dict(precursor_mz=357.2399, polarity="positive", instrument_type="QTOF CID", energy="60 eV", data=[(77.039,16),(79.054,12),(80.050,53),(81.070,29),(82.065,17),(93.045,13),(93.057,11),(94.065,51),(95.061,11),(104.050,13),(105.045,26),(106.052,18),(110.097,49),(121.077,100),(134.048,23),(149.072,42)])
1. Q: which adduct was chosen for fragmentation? [M+H]+
2. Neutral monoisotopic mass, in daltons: 356.2325
3. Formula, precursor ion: C19H29N6O+
4. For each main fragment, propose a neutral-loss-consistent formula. 149.072 C8H9N2O+; 121.077 C7H9N2+; 110.097 C7H12N+; 106.052 C6H6N2+; 105.045 C6H5N2+; 94.065 C6H8N+; 81.070 C6H9+; 80.050 C5H6N+
5. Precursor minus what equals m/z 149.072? C11H20N4
6. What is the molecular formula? C19H28N6O
7. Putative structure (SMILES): CN(C(=O)C1CC1c1cnn(C)c1)C1CCN(CCn2cccn2)CC1
